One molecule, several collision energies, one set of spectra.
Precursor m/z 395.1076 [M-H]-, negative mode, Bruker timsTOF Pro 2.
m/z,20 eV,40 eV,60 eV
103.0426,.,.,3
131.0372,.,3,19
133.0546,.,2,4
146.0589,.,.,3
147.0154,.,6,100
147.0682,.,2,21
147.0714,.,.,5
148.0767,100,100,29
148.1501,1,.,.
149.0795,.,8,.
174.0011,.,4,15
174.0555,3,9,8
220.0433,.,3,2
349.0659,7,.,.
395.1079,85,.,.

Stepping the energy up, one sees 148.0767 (C9H10NO-) lose its lead to 147.0154 (C8H5NS-).
{"fragments": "174.0011 C9H4NOS-, 148.0767 C9H10NO-, 147.0154 C8H5NS-", "formula": "C21H20N2O4S", "smiles": "CCOC(=O)c1cc2cc(NC(=O)Cc3ccc(NC(C)=O)cc3)ccc2s1"}
